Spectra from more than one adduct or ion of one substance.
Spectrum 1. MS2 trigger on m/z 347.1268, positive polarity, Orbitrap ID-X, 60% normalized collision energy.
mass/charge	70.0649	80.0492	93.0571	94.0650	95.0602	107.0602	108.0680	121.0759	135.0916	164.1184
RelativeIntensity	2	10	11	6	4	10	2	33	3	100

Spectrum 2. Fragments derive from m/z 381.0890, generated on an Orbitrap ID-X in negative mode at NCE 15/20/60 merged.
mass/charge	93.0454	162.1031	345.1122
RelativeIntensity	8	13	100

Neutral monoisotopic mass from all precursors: 346.1195 from 347.1268 as [M+H]+, 346.1196 from 381.0890 as [M+Cl]-.
{"formula": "C17H19ClN4O2", "fragments": "from the [M+Cl]- precursor, 345.1122 C17H18ClN4O2-, 162.1031 C9H12N3-, 93.0454 C5H5N2-", "smiles": "COc1cc(NC(=O)N2CCN(c3ccncc3)CC2)ccc1Cl"}
